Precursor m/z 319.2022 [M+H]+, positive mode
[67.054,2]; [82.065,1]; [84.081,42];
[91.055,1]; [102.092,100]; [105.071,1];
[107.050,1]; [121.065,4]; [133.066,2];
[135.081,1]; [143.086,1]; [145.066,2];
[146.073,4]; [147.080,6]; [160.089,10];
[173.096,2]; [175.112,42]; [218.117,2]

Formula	C18H26N2O3
Fragments	175.112 C12H15O+, 160.089 C11H12O+, 147.080 C10H11O+, 146.073 C10H10O+, 121.065 C8H9O+, 102.092 C5H12NO+, 84.081 C5H10N+
Smiles	COc1ccc2c(c1)CCCC2CNC(=O)N(CCO)C1CC1
Instrument	Bruker timsTOF Pro 2
Collision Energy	40 eV
Ccs	174.2
